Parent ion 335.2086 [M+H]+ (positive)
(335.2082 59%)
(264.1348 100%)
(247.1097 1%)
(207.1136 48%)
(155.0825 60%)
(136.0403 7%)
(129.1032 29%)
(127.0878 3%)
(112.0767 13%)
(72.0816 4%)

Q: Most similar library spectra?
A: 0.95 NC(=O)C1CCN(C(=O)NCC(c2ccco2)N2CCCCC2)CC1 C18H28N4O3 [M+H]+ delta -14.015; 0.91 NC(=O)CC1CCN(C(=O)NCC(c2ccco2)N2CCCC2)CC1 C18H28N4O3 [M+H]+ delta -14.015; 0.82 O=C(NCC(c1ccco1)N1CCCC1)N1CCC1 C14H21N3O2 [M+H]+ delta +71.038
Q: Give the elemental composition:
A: C17H26N4O3
Q: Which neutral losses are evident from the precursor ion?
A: C4H9N (pyrrolidine) to 264.1348
Q: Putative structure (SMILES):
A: NC(=O)C1CCN(C(=O)NCC(c2ccco2)N2CCCC2)CC1
Q: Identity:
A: N1-[2-(furan-2-yl)-2-(pyrrolidin-1-yl)ethyl]piperidine-1,4-dicarboxamide
Q: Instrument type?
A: Bruker timsTOF Pro 2
Q: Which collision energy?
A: 20 eV
Q: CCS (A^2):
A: 176.9
